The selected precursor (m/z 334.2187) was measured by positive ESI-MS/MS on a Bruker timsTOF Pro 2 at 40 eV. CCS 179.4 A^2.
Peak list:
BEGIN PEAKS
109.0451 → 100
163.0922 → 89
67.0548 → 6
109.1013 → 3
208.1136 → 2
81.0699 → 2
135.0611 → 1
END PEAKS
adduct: [M+H]+
formula: C20H28FNO2
smiles: O=C(NCC1CCCC(CO)C1)C1(c2ccccc2F)CCCC1
